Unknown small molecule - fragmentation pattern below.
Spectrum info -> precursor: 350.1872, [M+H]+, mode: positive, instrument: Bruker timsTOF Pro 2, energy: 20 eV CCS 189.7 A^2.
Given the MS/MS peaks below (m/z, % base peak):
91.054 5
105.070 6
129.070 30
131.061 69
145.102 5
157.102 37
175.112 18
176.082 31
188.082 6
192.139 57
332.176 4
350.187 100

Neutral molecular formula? C21H23N3O2
Write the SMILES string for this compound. N#Cc1ccc(NCC(=O)NCC2(c3ccccc3)CCOCC2)cc1
